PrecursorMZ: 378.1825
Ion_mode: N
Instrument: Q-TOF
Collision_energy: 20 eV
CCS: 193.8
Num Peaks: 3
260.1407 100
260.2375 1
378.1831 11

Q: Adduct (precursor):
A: [M-H]-
Q: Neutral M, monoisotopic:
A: 379.1896
Q: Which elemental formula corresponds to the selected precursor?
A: C22H24N3O3-
Q: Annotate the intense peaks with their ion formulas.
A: 260.1407 C14H18N3O2-
Q: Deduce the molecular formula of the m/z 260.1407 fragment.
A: C14H18N3O2-
Q: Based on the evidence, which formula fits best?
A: C22H25N3O3
Q: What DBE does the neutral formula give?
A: 12
Q: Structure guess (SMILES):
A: O=C(NCCNC(=O)C1CCCN1C(=O)Cc1ccccc1)c1ccccc1
Q: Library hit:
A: N-(2-{[1-(2-phenylacetyl)pyrrolidin-2-yl]formamido}ethyl)benzamide
